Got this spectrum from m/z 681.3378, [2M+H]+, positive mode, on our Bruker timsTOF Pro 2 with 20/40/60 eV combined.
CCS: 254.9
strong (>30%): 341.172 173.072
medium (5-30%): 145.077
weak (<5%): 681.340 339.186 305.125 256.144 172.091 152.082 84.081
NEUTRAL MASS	340.1648
FORMULA	C17H20N6O2
FRAGMENTS	341.172 C17H21N6O2+, 173.072 C10H9N2O+, 145.077 C9H9N2+
NAME	3-(dimethylamino)-5-[2-(5-oxo-2,5-dihydro-1H-1,2,4-triazol-3-yl)piperidine-1-carbonyl]benzonitrile
SMILES	C1CCC(c2nc(=O)[nH][nH]2)N(C(=O)c2cc(C#N)cc(N(C)C)c2)C1
